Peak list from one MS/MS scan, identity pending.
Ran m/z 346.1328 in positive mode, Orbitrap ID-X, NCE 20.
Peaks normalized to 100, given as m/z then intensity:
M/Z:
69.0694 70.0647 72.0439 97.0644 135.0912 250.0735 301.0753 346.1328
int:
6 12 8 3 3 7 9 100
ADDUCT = [M+H]+
FORMULA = C16H19N5O2S
SMILES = Cc1cc(C(=O)Nc2nc(C)c(C(=O)N(C)C)s2)nc(C2CC2)n1
